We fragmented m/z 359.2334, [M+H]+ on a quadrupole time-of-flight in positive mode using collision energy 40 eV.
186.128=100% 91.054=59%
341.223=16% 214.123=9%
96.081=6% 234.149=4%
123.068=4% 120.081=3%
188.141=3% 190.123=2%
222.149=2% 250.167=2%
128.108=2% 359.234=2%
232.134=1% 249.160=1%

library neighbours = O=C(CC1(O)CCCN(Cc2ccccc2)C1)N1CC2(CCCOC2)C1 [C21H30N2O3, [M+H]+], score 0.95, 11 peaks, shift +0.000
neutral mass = 358.2256
candidate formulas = C12H32FN6O3P (+1.0 ppm), C21H30N2O3 (+1.3 ppm), C19H35O4P (-3.3 ppm), C16H31ClN6O (+3.7 ppm), C13H31FN4O6 (+9.4 ppm); 29 CHNOPSFCl formulas within 10 ppm
formula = C21H30N2O3
fragments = 341.223 C21H29N2O2+; 186.128 C13H16N+; 91.054 C7H7+
groups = amide; alcohol; tertiary amine; benzene ring; piperidine; morpholine
name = 2-(1-benzyl-3-hydroxypiperidin-3-yl)-1-{5-oxa-8-azaspiro[3.5]nonan-8-yl}ethan-1-one
smiles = C1CCC12CN(C(=O)CC1(O)CCCN(Cc3ccccc3)C1)CCO2
